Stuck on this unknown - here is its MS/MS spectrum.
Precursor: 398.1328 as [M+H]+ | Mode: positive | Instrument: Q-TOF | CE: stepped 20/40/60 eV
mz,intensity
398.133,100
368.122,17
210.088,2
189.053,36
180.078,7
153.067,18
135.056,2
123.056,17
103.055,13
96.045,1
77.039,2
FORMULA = C18H18F3N3O4
GROUPS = amide; benzene ring; pyrimidine; trifluoromethyl
SMILES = CC(NC(=O)Cn1cnc2c(c1=O)COCC2)c1ccc(OC(F)(F)F)cc1
